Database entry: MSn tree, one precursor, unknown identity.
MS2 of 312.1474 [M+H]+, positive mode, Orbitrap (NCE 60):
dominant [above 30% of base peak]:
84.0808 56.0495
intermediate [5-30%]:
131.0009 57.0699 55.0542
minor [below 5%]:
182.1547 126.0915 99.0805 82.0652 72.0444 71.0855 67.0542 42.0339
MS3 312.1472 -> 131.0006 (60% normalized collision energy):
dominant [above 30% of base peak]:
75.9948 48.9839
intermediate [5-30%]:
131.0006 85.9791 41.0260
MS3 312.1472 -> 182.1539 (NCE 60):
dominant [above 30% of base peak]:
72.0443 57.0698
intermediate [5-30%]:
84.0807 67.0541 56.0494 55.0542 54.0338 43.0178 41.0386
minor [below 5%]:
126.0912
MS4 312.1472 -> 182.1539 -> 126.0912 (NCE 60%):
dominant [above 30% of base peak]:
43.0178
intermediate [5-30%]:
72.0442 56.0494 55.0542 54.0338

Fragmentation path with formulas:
C15H23ClN3O2+ -(C11H19NO)-> C4H4ClN2O+
C15H23ClN3O2+ -(C4H3ClN2O)-> C11H20NO+ -(C4H8)-> C7H12NO+
1. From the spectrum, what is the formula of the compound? C15H22ClN3O2
2. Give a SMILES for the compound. CC(C)(C)CC(=O)N1CCC(Oc2ncc(Cl)cn2)CC1
